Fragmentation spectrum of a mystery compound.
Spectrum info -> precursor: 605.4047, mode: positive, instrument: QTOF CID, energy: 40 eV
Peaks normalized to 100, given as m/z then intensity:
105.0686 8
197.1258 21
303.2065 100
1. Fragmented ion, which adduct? [2M+H]+
2. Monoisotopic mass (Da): 302.1994
3. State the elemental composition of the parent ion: C36H53N4O4+
4. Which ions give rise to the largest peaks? 303.2065 C18H27N2O2+, 105.0686 C8H9+
5. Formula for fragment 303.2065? C18H27N2O2+
6. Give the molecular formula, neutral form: C18H26N2O2
7. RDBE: 7
8. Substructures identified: amide, tertiary amine, benzene ring
9. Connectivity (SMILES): Cc1ccccc1CN1CCCN(C(=O)C2CCOC2)CC1
10. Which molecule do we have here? 1-[(2-methylphenyl)methyl]-4-(oxolane-3-carbonyl)-1,4-diazepane
